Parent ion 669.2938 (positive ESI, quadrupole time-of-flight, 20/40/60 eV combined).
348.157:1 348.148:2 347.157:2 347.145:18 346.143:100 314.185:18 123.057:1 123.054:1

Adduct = [2M+Na]+
Formula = C17H22FNO4
Fragments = 346.143 C17H22FNNaO4+
